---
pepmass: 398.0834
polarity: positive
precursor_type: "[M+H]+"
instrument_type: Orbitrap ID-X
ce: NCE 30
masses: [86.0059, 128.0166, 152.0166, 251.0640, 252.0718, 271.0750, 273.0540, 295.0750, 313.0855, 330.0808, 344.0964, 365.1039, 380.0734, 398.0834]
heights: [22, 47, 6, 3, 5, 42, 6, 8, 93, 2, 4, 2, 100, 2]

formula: C19H16ClN5OS
smiles: CC(O)(C#Cc1ccc2c(c1)N(c1nc(N)ncc1Cl)CC2)c1nccs1
